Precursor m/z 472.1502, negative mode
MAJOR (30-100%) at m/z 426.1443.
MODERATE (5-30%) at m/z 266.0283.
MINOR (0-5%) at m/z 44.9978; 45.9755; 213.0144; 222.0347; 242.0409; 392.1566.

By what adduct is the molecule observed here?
[M+HCOO]-
Candidate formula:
C18H23F6N3S
What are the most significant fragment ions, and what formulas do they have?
426.1443 C18H22F6N3S-
SMILES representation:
CN(C)C1CCCCC1NC(=S)NCc1cc(C(F)(F)F)cc(C(F)(F)F)c1
Instrument:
Orbitrap ID-X, MSn scans merged into one pseudo-MS2
Energy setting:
merged NCE 15/20/40/60
